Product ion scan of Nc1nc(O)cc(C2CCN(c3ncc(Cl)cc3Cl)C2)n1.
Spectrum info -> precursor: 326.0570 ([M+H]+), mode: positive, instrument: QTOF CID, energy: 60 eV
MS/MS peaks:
- LARGE (>30%): 174.983, 122.060, 145.956, 110.060, 111.995, 109.979
- MEDIUM (5-30%): 94.066, 82.066, 152.083, 139.006, 236.997, 93.034, 264.993, 172.966, 80.050, 164.084
Collision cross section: 168.8
